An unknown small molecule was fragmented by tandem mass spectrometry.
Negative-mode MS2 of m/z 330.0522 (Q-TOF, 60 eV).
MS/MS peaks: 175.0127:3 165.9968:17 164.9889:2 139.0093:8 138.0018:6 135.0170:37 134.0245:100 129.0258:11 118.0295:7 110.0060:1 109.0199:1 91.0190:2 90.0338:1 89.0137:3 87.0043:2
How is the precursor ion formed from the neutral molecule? [M-H]-
Exact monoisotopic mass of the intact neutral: 331.0602
Parent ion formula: C13H11F3N3O2S-
Molecular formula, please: C13H12F3N3O2S
functional_groups: amide; benzene ring; pyrazole; trifluoromethyl
Proposed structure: FC(F)(F)c1ccn(CC(=O)Nc2cccc(S(C)=O)c2)n1
